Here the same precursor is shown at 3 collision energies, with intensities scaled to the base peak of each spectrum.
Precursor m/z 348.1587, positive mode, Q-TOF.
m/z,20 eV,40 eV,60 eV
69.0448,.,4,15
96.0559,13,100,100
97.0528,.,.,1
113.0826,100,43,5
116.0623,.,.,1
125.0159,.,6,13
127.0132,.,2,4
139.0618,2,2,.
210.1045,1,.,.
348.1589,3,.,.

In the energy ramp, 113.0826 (C4H9N4+) starts as the base peak and 96.0559 (C4H6N3+) ends as it.
adduct	[M+H]+
fragments	125.0159 C7H6Cl+, 113.0826 C4H9N4+, 96.0559 C4H6N3+, 69.0448 C3H5N2+
formula	C17H22ClN5O
smiles	Cn1cnc(CNC(=O)NCC2(c3cccc(Cl)c3)CCCC2)n1
